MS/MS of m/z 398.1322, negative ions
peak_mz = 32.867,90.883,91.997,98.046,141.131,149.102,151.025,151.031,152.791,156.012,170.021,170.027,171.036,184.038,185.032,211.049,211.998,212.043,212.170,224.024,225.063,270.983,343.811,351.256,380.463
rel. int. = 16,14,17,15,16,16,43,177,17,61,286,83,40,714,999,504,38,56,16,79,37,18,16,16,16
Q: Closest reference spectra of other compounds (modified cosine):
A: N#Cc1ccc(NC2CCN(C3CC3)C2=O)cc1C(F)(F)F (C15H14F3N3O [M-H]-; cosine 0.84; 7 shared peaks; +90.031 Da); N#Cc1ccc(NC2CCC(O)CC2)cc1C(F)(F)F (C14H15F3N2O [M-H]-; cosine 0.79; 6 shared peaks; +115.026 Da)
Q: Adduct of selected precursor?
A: [M+HCOO]-
Q: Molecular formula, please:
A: C17H18F3N3O2
Q: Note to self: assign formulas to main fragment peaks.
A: 225.063 C11H8F3N2-; 212.043 C9H5F3N3-; 211.049 C10H6F3N2-; 185.032 C8H4F3N2-; 184.038 C9H5F3N-; 171.036 C10H4FN2-
Q: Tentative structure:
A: C1(Nc2ccc(C#N)c(C(F)(F)F)c2)CCN(C2CCOCC2)C1=O
Q: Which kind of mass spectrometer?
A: Bruker timsTOF Pro 2
Q: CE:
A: 60 eV
Q: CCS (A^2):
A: 259.4
